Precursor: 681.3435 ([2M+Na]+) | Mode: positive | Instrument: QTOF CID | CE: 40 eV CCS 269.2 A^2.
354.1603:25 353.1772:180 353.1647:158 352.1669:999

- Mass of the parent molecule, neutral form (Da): 329.1773
- Chemical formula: C15H27N3O3S
- Any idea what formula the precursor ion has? C30H54N6NaO6S2+
